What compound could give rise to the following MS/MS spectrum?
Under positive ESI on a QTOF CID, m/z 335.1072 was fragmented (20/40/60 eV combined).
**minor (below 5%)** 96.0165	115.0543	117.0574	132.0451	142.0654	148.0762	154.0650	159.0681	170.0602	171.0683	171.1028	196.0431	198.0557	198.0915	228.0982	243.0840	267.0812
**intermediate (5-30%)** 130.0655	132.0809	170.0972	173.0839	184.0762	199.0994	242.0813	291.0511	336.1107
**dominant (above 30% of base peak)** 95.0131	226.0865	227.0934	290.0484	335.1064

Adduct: [M+H]+
Neutral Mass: 334.0987
Fragments: 290.0484 C14H12NO4S+; 226.0865 C14H12NO2+; 184.0762 C12H10NO+; 173.0839 C11H11NO+; 170.0972 C12H12N+; 132.0809 C9H10N+; 130.0655 C9H8N+; 95.0131 C5H3O2+
Neutral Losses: C2H7N (dimethylamine or ethylamine) to 290.0484
Formula: C16H18N2O4S
Smiles: CN(C)S(=O)(=O)c1ccc2c(c1)CCCN2C(=O)c1ccco1
Name: 1-(furan-2-carbonyl)-N,N-dimethyl-1,2,3,4-tetrahydroquinoline-6-sulfonamide
